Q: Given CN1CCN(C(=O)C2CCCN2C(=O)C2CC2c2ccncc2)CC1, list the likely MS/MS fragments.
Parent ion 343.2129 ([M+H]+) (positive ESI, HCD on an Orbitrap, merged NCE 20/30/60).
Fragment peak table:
peak 118.065 / 100.0 "C8H8N+"
peak 215.118 / 91.2 "C13H15N2O+"
peak 146.060 / 88.8 "C9H8NO+"
peak 70.065 / 56.7 "C4H8N+"
peak 243.113 / 51.5 "C14H15N2O2+"
peak 343.213 / 24.7 "C19H27N4O2+"
peak 91.054 / 6.8 "C7H7+"
peak 101.107 / 3.2 "C5H13N2+"
